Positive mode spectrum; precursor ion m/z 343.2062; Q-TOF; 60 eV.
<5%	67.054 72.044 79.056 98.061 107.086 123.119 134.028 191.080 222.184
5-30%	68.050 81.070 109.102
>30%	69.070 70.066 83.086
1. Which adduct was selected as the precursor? [M+H]+
2. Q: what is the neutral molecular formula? C17H30N2O3S
3. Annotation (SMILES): CC1(C)CCCC(CC(=O)N2CCC(S(=O)(=O)NC3CC3)C2)C1
